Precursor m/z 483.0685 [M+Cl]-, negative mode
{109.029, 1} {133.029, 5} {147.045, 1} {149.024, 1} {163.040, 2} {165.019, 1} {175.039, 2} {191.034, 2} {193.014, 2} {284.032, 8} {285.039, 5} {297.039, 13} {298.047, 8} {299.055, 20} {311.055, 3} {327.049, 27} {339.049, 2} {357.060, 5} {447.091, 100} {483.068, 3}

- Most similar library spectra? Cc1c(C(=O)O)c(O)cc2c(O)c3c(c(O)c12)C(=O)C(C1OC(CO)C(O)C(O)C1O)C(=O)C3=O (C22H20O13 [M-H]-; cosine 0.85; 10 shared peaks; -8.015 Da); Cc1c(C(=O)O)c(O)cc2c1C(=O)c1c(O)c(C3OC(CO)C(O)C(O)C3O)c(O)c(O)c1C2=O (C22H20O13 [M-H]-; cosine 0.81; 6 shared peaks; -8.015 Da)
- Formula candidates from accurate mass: C20H18ClF5N2O2 (+3.1 ppm), C21H20O11 (-3.3 ppm), C18H29Cl2F2O2PS (+4.5 ppm); 175 CHNOPSFCl formulas within 5 ppm
- Which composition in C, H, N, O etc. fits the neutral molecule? C21H20O11
- What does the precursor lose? ClH (hydrogen chloride) to 447.091
- Which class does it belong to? Flavonoids / Flavonoid glycosides
- Natural-product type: Shikimates and Phenylpropanoids; Flavonoids
- Can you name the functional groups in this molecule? phenol; alcohol; benzene ring
- Top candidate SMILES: O=c1cc(-c2ccc(O)c(O)c2)oc2c(C3OC(CO)C(O)C(O)C3O)c(O)cc(O)c12
- What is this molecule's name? Orientin
- Known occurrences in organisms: Passiflora incarnata, Vitex polygama, Trollius chinensis, Retama sphaerocarpa and others
- Instrument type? Orbitrap ID-X
- Energy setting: merged NCE 15/20/60
